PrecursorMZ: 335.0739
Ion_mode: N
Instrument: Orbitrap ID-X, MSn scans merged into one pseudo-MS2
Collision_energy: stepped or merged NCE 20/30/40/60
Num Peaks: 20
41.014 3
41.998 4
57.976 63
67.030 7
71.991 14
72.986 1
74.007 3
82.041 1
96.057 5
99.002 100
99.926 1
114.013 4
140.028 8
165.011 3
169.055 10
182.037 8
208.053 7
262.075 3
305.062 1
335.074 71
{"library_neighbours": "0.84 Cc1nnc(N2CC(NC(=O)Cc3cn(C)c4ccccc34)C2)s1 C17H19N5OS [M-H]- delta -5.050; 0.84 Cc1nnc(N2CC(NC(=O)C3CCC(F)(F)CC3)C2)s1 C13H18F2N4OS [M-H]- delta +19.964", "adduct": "[M-H]-", "candidate_formulas": "C15H17ClN4OS (0.0 ppm), C14H15F3O6 (-2.7 ppm), C10H21ClO10 (-3.4 ppm), C12H24Cl2FO3P (-3.7 ppm); 51 CHNOPSFCl formulas within 5 ppm", "formula": "C15H17ClN4OS", "precursor_ion": "C15H16ClN4OS-", "smiles": "Cc1nnc(N2CC(NC(=O)CCc3cccc(Cl)c3)C2)s1", "name": "3-(3-Chlorophenyl)-N-[1-(5-methyl-1,3,4-thiadiazol-2-yl)azetidin-3-yl]propanamide"}
